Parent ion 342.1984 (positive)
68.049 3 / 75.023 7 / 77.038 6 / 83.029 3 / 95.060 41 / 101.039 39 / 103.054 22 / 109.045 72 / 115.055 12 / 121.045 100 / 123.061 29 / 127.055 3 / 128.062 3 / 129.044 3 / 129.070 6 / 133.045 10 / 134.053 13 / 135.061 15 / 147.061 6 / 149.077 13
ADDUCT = [M+H]+
FORMULA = C20H24FN3O
DIAGNOSTIC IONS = 109.045 = fluorobenzyl
SMILES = Cn1cc(CC2CCN(C(=O)C3(c4cccc(F)c4)CCC3)C2)cn1
INSTRUMENT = Bruker timsTOF Pro 2
COLLISION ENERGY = 60 eV
CCS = 173.9
